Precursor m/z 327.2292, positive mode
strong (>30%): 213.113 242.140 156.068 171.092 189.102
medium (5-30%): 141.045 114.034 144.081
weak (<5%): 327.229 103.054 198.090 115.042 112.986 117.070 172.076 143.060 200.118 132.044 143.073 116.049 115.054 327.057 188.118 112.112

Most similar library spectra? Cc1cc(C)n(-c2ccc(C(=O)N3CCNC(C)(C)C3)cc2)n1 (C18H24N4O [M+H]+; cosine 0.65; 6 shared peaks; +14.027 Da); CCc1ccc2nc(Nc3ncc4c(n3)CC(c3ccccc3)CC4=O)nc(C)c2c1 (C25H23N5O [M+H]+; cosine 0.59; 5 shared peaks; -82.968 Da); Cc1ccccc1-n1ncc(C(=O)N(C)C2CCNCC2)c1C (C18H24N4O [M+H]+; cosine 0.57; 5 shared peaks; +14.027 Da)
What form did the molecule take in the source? [M+H]+
Molecular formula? C18H26N6
Peak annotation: 242.140 C13H16N5+; 213.113 C12H13N4+; 156.068 C10H8N2+
2D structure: CCCCN1CN=C(Nc2nc(C)c3cc(CC)ccc3n2)NC1
Which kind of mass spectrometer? Orbitrap ID-X, MSn scans merged into one pseudo-MS2
Energy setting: merged NCE 20/30/40/60
